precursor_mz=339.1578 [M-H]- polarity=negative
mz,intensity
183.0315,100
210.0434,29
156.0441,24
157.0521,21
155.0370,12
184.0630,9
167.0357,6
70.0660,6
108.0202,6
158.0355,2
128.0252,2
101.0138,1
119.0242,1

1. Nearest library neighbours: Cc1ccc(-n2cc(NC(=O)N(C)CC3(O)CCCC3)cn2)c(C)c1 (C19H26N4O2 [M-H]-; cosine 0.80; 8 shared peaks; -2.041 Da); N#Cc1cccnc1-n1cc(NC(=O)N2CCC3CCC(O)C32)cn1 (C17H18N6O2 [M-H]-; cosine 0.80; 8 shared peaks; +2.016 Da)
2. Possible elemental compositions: C14H29O7P (0.0 ppm), C17H20N6O2 (+0.9 ppm), C12H26FN4O4P (-7.3 ppm); 48 CHNOPSFCl formulas within 10 ppm
3. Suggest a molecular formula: C17H20N6O2
4. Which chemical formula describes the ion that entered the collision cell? C17H19N6O2-
5. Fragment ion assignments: 210.0434 C10H4N5O-; 184.0630 C9H6N5-; 183.0315 C9H3N4O-; 167.0357 C9H3N4-; 157.0521 C8H5N4-; 155.0370 C8H3N4-; 108.0202 C4H2N3O-; 70.0660 C4H8N-
6. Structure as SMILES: N#Cc1cccnc1-n1cc(NC(=O)N(CCCO)C2CCC2)cn1
7. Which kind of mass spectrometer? Bruker timsTOF Pro 2
8. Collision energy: 40 eV
9. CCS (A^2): 189.1
